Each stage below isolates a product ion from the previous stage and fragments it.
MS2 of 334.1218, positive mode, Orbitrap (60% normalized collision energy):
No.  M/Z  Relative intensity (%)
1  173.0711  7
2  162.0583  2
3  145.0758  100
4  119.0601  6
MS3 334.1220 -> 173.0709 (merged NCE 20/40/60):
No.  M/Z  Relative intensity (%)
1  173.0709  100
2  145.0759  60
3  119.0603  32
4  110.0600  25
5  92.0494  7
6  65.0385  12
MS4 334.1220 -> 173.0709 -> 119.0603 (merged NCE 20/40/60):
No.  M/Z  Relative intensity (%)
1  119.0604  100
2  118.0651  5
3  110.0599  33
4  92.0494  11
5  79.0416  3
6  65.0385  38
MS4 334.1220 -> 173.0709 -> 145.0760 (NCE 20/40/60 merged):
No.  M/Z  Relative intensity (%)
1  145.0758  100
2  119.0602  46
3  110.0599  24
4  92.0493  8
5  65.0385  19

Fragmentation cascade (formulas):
C16H20N3O3S+ -(C6H11NO2S)-> C10H9N2O+ -(C3H2O)-> C7H7N2+
C16H20N3O3S+ -(C6H11NO2S)-> C10H9N2O+ -(CO)-> C9H9N2+
1. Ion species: [M+H]+
2. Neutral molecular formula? C16H19N3O3S
3. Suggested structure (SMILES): Cc1cccn2cc(CC(=O)N3CC4CS(=O)(=O)CC4C3)nc12
